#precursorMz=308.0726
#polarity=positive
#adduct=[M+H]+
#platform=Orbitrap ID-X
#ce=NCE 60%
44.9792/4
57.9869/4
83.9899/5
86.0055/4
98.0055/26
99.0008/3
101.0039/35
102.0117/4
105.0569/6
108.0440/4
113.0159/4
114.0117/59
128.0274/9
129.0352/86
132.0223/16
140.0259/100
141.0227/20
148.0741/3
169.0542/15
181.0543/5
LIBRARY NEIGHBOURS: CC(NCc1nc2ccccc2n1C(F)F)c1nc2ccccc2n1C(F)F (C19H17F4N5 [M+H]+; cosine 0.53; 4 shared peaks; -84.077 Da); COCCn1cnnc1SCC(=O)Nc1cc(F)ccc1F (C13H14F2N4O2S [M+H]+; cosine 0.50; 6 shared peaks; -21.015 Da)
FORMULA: C13H14ClN5S
SMILES: CCn1c(CNc2ccc(Cl)cc2)nnc1SCC#N
